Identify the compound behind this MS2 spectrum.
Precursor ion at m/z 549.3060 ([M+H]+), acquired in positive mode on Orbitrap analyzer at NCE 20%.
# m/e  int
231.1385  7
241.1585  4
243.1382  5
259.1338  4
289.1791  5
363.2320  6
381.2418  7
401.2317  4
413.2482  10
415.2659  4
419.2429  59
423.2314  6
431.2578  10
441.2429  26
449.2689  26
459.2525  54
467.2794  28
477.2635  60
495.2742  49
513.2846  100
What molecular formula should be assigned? C30H44O9. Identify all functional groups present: carboxylic acid, ketone, alcohol, steroid-type tetracycle. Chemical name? 20-Hydroxylganoderic acid G. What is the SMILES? CC(CC(=O)CC(C)(O)C1CC(=O)C2(C)C3=C(C(=O)C(O)C12C)C1(C)CCC(O)C(C)(C)C1CC3O)C(=O)O.
